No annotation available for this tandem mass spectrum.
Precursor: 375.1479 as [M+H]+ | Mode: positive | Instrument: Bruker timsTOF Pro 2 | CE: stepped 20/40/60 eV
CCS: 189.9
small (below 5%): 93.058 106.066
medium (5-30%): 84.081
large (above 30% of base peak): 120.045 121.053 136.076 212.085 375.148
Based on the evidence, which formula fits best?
C20H23ClN2O3
Identify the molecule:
1-[4-(2-chlorophenoxy)piperidin-1-yl]-2-[(2-methoxyphenyl)amino]ethan-1-one
Putative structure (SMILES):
COc1ccccc1NCC(=O)N1CCC(Oc2ccccc2Cl)CC1
